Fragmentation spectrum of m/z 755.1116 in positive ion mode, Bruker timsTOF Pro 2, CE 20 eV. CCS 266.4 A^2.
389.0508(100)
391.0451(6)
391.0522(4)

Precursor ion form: [2M+Na]+. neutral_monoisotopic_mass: 366.0609. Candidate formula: C18H14N4OS2.
